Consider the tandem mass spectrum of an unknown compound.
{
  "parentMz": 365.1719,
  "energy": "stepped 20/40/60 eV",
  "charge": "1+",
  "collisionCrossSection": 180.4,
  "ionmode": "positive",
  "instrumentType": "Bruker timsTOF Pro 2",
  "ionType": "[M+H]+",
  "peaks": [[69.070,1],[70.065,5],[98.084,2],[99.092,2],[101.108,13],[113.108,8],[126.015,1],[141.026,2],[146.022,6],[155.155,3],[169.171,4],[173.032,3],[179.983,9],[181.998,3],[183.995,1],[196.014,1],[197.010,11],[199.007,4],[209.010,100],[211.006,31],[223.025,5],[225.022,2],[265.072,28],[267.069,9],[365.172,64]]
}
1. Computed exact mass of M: 364.1642
2. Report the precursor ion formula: C16H25ClF3N4+
3. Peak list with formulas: 265.072 C11H13ClF3N2+, 209.010 C7H5ClF3N2+, 101.108 C5H13N2+
4. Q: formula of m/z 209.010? C7H5ClF3N2+
5. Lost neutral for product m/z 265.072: C5H12N2
6. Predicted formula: C16H24ClF3N4
7. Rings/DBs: 5
8. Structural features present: tertiary amine; aniline nitrogen; pyridine; piperazine; trifluoromethyl; aryl chloride
9. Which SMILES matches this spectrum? CC(C)C(CNc1ncc(C(F)(F)F)cc1Cl)N1CCN(C)CC1
